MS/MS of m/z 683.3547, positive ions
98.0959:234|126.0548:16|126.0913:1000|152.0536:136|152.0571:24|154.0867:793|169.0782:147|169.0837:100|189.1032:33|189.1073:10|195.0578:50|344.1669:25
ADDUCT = [2M+H]+
FORMULA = C19H23N3O3
FRAGMENTS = 189.1032 C11H13N2O+; 154.0867 C8H12NO2+; 126.0913 C7H12NO+; 98.0959 C6H12N+
GROUPS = amide; lactam; benzene ring
SMILES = Cc1nc(-c2ccc(NC(=O)CN3CCCCCC3=O)cc2)oc1C
INSTRUMENT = Bruker timsTOF Pro 2
COLLISION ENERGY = 60 eV
CCS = 263.4
